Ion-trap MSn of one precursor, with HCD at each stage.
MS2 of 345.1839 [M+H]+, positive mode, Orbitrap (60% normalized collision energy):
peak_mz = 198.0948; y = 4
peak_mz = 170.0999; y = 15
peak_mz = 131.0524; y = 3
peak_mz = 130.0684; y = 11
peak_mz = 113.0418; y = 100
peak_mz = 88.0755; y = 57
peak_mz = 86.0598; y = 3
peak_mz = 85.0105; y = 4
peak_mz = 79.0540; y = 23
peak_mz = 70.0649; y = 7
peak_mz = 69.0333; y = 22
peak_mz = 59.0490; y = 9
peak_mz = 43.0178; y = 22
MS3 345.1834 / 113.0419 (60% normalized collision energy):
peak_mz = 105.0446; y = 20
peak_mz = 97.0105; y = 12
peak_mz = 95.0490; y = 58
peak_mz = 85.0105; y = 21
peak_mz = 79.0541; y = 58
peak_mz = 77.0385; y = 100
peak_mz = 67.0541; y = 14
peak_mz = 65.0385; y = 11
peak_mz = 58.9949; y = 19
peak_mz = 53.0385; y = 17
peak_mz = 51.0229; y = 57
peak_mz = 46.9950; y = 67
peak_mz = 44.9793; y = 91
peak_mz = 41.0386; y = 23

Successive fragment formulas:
C16H29N2O4S+, minus C10H20N2O4 gives C6H9S+
What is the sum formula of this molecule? C16H28N2O4S
Report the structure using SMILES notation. CC(=O)OC(C)(C)C(=O)NCC1(N2CCOCC2)CCSCC1
